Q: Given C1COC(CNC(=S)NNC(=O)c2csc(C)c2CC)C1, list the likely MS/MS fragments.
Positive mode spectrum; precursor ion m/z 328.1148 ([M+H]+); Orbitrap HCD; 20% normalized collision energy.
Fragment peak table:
102.0909	52
127.0572	39
153.0364	999
185.0740	334
328.1143	39
